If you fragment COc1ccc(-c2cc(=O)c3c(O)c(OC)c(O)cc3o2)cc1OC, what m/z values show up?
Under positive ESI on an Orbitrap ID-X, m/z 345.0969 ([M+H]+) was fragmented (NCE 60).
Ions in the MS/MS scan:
| m/z | rel. int. | ion |
|---|---|---|
| 84.0206 | 7 |  |
| 112.0155 | 10 |  |
| 140.0105 | 16 |  |
| 147.0441 | 7 | C9H7O2+ |
| 162.0676 | 15 |  |
| 165.0548 | 11 | C9H9O3+ |
| 168.0055 | 42 |  |
| 169.0133 | 100 |  |
| 186.0161 | 22 |  |
| 269.0446 | 9 | C15H9O5+ |
| 314.0422 | 12 | C16H10O7+ |
| 330.0735 | 7 | C17H14O7+ |
